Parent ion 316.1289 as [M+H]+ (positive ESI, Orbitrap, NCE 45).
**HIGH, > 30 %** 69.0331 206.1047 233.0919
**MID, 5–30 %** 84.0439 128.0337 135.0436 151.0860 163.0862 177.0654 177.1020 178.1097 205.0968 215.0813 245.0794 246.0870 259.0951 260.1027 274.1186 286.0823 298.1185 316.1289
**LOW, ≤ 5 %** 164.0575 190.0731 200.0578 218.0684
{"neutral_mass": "315.1219", "candidate_formulas": "C16H17N3O4 (-0.9 ppm), C11H20F3N3O2S (-3.8 ppm), C7H16F3N9S (+4.7 ppm); 21 CHNOPSFCl formulas within 5 ppm", "formula": "C16H17N3O4", "precursor_ion": "C16H18N3O4+", "fragments": "233.0919 C12H13N2O3+, 206.1047 C11H14N2O2+, 69.0331 C4H5O+", "smiles": "COc1cc(NC(=O)c2cc(C)on2)ccc1N1CCCC1=O"}
